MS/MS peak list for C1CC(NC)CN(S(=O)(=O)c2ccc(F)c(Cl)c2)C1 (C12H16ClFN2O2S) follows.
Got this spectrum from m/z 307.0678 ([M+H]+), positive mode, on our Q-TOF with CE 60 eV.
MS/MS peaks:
74.016 3
93.014 4 C6H2F+
94.022 2 C6H3F+
108.984 28 C6H2Cl+
128.991 100 C6H3ClF+
156.997 18
CCS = 165.5
